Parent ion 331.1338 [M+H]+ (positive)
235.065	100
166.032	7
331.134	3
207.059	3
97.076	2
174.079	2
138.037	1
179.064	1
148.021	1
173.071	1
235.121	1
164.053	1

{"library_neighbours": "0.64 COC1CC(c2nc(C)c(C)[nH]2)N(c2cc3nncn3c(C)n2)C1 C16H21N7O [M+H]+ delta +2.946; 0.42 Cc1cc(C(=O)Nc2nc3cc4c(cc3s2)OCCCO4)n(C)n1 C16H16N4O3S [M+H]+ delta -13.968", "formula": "C15H18N6OS", "precursor_ion": "C15H19N6OS+", "smiles": "Cc1cc(C)n(C(CNC(=O)c2cn(C)nn2)c2cccs2)n1", "instrument": "Orbitrap ID-X", "collision_energy": "NCE 15"}
